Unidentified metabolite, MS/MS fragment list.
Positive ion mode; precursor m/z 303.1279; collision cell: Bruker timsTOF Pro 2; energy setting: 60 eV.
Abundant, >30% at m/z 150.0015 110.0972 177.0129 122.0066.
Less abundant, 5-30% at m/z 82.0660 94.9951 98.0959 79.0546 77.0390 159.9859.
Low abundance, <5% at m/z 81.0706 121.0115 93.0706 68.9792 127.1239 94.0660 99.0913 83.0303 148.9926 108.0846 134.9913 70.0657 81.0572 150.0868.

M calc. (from [M+H]+): 303.1279 - 1.0073 = 302.1206 Da
10 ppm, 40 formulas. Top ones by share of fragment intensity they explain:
C10H21F2N2O4P -0.3 ppm, 70%
C9H17F3N4O4 +1.4 ppm, 70%
C15H18N4OS +1.6 ppm, 93%
C12H19FN4O2S -2.2 ppm, 78%
C13H23N2O2PS -3.8 ppm, 75%
The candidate C15H18N4OS wins on explained fragment intensity; error +1.6 ppm, RDBE 9.
Major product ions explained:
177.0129 C8H5N2OS+, loss of C7H14N2
159.9859 C8H2NOS+, loss of C7H17N3
110.0972 C7H12N+, loss of C8H7N3OS
98.0959 C6H12N+, loss of C9H7N3OS
93.0706 C7H9+, loss of C8H10N4OS
82.0660 C5H8N+, loss of C10H11N3OS
81.0706 C6H9+, loss of C9H10N4OS
79.0546 C6H7+, loss of C9H12N4OS
77.0390 C6H5+, loss of C9H14N4OS
Substructure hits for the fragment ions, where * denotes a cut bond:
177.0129 *C(=O)c1c[nH]nc1-c1ccsc1
110.0972 *CCC1(C*)CCCN1
In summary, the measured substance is O=C(c1c[nH]nc1-c1ccsc1)N1CCC2(CCCN2)C1, of composition C15H18N4OS.
